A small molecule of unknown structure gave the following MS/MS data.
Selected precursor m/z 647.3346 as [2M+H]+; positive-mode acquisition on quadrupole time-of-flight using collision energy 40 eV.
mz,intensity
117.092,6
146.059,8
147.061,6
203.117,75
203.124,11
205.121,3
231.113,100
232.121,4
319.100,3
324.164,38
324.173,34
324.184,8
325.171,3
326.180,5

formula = C19H21N3O2
groups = amide, benzene ring, pyridine
smiles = CC(C)(NC(=O)C1CC1c1cccnc1)C(=O)Nc1ccccc1
name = 2-methyl-N-phenyl-2-{[2-(pyridin-3-yl)cyclopropyl]formamido}propanamide
